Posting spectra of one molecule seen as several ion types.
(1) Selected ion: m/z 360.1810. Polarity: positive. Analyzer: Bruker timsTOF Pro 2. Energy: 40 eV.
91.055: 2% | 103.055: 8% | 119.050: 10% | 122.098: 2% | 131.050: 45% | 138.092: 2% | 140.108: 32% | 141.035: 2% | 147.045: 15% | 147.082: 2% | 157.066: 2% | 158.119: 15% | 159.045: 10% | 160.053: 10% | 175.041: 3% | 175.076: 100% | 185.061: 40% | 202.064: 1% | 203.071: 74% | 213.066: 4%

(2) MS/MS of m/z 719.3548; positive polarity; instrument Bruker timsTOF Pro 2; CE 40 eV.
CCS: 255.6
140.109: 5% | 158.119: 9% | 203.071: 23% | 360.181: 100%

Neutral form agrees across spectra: 359.1737 from 360.1810 as [M+H]+, 359.1738 from 719.3548 as [2M+H]+.
Chemical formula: C20H25NO5
Which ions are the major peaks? from the [2M+H]+ precursor, 360.181 C20H26NO5+, 203.071 C12H11O3+, 158.119 C8H16NO2+, 140.109 C8H14NO+
What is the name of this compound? 3-{1-[2-(2,3-dihydro-1,4-benzodioxin-6-yl)cyclopropanecarbonyl]piperidin-2-yl}propanoic acid
Molecular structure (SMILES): O=C(O)CCC1CCCCN1C(=O)C1CC1c1ccc2c(c1)OCCO2
